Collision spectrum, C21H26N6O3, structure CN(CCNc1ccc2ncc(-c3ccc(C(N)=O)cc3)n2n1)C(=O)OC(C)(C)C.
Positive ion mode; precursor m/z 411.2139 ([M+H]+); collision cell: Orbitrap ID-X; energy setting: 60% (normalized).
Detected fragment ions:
             m/z (Th)    Relative intensity            assignment
=================================================================
              58.0649                    10                C3H8N+
             107.0601                    27
             118.0648                    16
             196.0868                     7             C12H10N3+
             211.0979                    14             C12H11N4+
             222.0663                     6             C13H8N3O+
             237.1135                    17             C14H13N4+
             239.0928                    13            C13H11N4O+
             253.1084                    13            C14H13N4O+
             254.1038                   100            C13H12N5O+
             280.1196                    91            C15H14N5O+
             311.1619                    39            C16H19N6O+
